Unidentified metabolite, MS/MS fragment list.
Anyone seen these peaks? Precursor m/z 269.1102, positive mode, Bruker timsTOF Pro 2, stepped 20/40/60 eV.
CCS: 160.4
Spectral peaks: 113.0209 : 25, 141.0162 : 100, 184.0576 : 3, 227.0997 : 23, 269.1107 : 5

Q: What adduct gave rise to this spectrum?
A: [M+H]+
Q: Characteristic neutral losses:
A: C2H2O (ketene) to 227.0997
Q: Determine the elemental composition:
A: C13H14F2N2O2
Q: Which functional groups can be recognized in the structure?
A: amide; benzene ring; piperazine; aryl fluoride
Q: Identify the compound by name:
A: 1-[4-(2,4-difluorobenzoyl)piperazin-1-yl]ethan-1-one
Q: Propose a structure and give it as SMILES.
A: CC(=O)N1CCN(C(=O)c2ccc(F)cc2F)CC1
